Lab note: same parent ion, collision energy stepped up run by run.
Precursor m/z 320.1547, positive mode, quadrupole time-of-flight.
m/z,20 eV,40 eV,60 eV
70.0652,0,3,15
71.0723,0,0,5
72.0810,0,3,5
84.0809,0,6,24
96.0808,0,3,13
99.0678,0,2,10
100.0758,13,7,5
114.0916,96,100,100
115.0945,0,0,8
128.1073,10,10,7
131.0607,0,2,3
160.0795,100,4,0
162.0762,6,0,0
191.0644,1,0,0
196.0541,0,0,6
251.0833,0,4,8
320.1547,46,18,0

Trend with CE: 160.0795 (C7H14NOS+) dominant early, 114.0916 (C6H12NO+) dominant late.
- Ionization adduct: [M+H]+
- Product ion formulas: 160.0795 C7H14NOS+; 128.1073 C7H14NO+; 114.0916 C6H12NO+; 100.0758 C5H10NO+; 96.0808 C6H10N+; 84.0809 C5H10N+; 70.0652 C4H8N+
- Which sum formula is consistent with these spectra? C15H21N5OS
- Connectivity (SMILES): Cc1ccc(-n2nnnc2SCCN2CCOC(C)C2)cc1
